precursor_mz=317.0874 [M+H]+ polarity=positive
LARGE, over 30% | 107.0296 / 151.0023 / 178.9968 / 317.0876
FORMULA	C15H13FN4OS
PRECURSOR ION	C15H14FN4OS+
FRAGMENTS	178.9968 C9H4FOS+; 151.0023 C8H4FS+
SMILES	Cc1nnc2n1CCN(C(=O)c1cc3cc(F)ccc3s1)C2
INSTRUMENT	Bruker timsTOF Pro 2
COLLISION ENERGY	20/40/60 eV combined
CCS	240.0
